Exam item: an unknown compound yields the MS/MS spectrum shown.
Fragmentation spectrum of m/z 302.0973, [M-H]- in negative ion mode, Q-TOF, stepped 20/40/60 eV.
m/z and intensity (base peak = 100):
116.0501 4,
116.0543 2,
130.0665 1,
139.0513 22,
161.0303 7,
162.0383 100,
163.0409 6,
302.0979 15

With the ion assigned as [M-H]-, the free molecule has mass 302.0973 + 1.0073 = 303.1046.
Taking C15H17N3O2S from the 45 candidates at 10 ppm (+1.4 ppm error, RDBE 9).
Top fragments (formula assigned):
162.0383 C9H8NS-, loss of C6H8N2O2
161.0303 C9H7NS-, loss of C6H9N2O2
139.0513 C6H7N2O2-, loss of C9H9NS
The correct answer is 3,4-dimethyl-N-{[(2R)-5-oxopyrrolidin-2-yl]methyl}thieno[2,3-b]pyridine-2-carboxamide, C15H17N3O2S, SMILES Cc1ccnc2sc(C(=O)NCC3CCC(=O)N3)c(C)c12.
